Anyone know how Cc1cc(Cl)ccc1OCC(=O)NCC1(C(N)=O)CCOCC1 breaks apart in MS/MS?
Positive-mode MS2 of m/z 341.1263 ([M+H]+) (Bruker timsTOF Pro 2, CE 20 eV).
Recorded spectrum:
m/z (Th) & RA % & ion \\
296.106 & 100 & C15H19ClNO3+ \\
324.101 & 84 & C16H19ClNO4+ \\
266.095 & 61 & C14H17ClNO2+ \\
97.066 & 36 & C6H9O+ \\
278.096 & 10 & C15H17ClNO2+ \\
200.048 & 7 & C9H11ClNO2+ \\
96.082 & 2 & C6H10N+ \\
155.027 & 2 & C8H8ClO+ \\
CCS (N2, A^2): 263.6
